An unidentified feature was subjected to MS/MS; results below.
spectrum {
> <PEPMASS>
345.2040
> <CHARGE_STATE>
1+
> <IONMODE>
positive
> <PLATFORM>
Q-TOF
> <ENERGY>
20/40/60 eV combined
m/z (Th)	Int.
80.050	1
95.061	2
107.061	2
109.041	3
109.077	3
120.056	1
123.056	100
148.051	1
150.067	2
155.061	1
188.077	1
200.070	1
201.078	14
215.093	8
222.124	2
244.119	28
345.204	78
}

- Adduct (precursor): [M+H]+
- Identify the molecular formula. C17H24N6O2
- What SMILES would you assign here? COC1CCN(Cc2cn(C)nc2C(=O)N2CCc3[nH]ncc3C2)C1
